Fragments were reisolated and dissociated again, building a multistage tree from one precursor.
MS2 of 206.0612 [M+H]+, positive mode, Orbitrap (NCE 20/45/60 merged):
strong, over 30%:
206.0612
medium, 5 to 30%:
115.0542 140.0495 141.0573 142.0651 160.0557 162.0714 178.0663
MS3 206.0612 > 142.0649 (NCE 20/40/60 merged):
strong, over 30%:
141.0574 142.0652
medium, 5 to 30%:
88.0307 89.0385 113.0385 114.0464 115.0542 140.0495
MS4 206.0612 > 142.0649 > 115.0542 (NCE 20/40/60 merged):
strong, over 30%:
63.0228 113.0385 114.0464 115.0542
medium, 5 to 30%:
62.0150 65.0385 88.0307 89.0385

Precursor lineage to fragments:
C11H9FNO2+ -(CHFO2)-> C10H8N+ -(CHN)-> C9H7+
formula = C11H8FNO2
smiles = Fc1cc(C)cc2cc(C(=O)O)cnc12
